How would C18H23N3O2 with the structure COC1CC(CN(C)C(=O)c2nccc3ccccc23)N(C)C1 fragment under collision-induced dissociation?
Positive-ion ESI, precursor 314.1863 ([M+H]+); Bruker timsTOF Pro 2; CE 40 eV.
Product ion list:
130.0660; 5 [C9H8N+]
128.1078; 100 [C7H14NO+]
128.0503; 25 [C9H6N+]
96.0814; 54 [C6H10N+]
94.0658; 29 [C6H8N+]
85.0652; 3 [C5H9O+]
82.0653; 4 [C5H8N+]
81.0578; 7 [C5H7N+]
80.0501; 4 [C5H6N+]
79.0551; 3 [C6H7+]
